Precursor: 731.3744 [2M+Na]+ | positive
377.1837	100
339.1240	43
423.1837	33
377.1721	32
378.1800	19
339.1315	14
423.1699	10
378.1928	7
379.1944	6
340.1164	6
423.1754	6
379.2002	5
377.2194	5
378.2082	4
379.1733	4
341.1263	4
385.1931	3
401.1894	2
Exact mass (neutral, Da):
354.1943
Which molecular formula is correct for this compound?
C21H26N2O3
From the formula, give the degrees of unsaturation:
10
Structural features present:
amide; imide; benzene ring
Putative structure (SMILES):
CCC1(c2ccc(NC(=O)C3C4CCCCC43)cc2)CCC(=O)NC1=O
MS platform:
Bruker timsTOF Pro 2
CE:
40 eV
